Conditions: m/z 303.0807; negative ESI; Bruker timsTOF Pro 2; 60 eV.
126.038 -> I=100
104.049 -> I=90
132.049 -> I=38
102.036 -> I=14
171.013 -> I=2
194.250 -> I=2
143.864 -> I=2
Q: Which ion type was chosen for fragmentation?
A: [M-H]-
Q: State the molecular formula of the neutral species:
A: C15H16N2O3S
Q: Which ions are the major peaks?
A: 126.038 C6H8NS-; 104.049 C7H6N-; 102.036 C7H4N-
Q: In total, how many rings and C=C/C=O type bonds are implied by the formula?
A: 9
Q: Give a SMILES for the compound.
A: CC(C)c1ncc(C(=O)Nc2ccc(CC(=O)O)cc2)s1
